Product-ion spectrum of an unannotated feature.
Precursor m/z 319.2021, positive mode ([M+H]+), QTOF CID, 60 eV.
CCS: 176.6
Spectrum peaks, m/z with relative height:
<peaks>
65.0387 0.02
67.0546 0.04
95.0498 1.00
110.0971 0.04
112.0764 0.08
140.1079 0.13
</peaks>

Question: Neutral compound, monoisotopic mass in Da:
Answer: 318.1943
Question: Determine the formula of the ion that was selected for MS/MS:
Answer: C18H27N2O3+
Question: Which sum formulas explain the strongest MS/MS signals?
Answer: 140.1079 C8H14NO+; 112.0764 C6H10NO+; 110.0971 C7H12N+; 95.0498 C6H7O+; 67.0546 C5H7+
Question: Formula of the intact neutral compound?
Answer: C18H26N2O3
Question: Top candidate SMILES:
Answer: Cc1ccc(CN(C(=O)CN2CCOC3CCCC32)C2CC2)o1
